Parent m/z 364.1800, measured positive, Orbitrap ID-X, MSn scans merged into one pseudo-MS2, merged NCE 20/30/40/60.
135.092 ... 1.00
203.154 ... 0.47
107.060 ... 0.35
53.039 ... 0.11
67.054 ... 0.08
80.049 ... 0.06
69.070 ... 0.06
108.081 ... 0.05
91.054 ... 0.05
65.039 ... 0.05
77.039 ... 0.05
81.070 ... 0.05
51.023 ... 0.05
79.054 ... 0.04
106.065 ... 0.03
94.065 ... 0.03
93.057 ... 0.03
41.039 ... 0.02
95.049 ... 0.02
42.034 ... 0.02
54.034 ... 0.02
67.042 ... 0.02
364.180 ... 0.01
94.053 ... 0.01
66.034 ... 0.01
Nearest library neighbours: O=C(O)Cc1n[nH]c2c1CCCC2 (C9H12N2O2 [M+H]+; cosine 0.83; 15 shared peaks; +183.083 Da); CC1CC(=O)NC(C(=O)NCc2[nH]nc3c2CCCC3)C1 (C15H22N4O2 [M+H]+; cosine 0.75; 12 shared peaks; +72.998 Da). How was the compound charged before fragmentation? [M+H]+. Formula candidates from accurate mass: C17H25N5O2S (-0.5 ppm), C17H31ClNO3P (-0.8 ppm), C14H26FN5O3S (-3.6 ppm), C19H26ClN3O2 (+3.8 ppm); 26 CHNOPSFCl formulas within 5 ppm. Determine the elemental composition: C17H25N5O2S. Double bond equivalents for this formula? 8. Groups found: sulfonamide; imidazole; pyrazole. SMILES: Cn1cnc(S(=O)(=O)NCc2nn(C3CCCC3)c3c2CCCC3)c1.
